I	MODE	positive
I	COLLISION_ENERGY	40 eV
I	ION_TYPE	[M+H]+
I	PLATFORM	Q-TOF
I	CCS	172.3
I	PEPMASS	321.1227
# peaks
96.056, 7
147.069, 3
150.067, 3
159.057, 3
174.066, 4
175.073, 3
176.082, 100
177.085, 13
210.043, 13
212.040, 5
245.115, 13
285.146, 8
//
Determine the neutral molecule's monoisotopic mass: 320.1152. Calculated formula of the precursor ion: C14H18ClN6O+. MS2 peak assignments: 285.146 C14H17N6O+; 245.115 C11H13N6O+; 210.043 C9H9ClN3O+; 176.082 C9H10N3O+; 174.066 C9H8N3O+; 96.056 C4H6N3+. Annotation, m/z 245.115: C11H13N6O+. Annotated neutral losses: ClH (hydrogen chloride) to 285.146. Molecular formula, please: C14H17ClN6O. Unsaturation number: 9. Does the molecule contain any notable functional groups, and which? aniline nitrogen; piperidine; aryl chloride. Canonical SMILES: O=c1[nH]ncc(N2CCC(c3nncn3C3CC3)CC2)c1Cl. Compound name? 4-chloro-5-[4-(4-cyclopropyl-4H-1,2,4-triazol-3-yl)piperidin-1-yl]-2,3-dihydropyridazin-3-one.
